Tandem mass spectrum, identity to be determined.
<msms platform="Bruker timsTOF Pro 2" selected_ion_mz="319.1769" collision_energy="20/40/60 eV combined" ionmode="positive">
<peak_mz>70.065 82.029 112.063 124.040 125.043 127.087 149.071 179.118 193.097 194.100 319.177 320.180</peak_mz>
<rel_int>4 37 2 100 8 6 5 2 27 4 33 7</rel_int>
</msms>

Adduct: [M+H]+
Formula: C16H22N4O3
Smiles: COc1c(C2CCCN2C(=O)c2c(C)noc2C)c(C)nn1C
